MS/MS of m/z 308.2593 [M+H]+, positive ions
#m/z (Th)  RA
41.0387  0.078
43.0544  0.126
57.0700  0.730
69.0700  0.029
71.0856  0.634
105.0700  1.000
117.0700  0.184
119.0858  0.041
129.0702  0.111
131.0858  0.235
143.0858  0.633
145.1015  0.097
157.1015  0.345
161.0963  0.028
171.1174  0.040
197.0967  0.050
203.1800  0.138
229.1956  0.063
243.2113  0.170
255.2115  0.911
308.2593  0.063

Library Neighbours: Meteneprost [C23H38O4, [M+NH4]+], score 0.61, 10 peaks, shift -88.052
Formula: C19H33NO2
Precursor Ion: C19H34NO2+
Fragments: 255.2115 C19H27+; 143.0858 C11H11+; 105.0700 C8H9+; 71.0856 C5H11+; 57.0700 C4H9+
Class: Amines
Groups: alcohol, primary amine, benzene ring, long alkyl chain
Smiles: OCC(N)(CO)CCc1ccc(CCCCCCCC)cc1
Name: Fingolimod
Instrument: Orbitrap ID-X
Collision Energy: NCE 30
